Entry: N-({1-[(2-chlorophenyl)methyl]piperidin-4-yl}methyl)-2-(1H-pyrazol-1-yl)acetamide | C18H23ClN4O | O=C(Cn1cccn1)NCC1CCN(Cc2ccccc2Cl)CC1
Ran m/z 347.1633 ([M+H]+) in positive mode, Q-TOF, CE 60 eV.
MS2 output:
big peaks, > 30 %: 125.016
mid-size peaks, 5–30 %: 89.039,99.000
small peaks, ≤ 5 %: 96.081
Ion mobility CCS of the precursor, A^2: 182.2
